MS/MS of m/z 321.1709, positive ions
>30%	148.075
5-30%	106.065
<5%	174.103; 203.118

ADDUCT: [M+H]+
FORMULA: C19H20N4O
FRAGMENTS: 203.118 C12H15N2O+, 148.075 C9H10NO+, 106.065 C7H8N+
GROUPS: amide; tertiary amine; benzene ring; imidazole
SMILES: CC(=O)Nc1ccc(CN2CC(n3cnc4ccccc43)C2)cc1
INSTRUMENT: Orbitrap ID-X
COLLISION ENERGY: 30% (normalized)
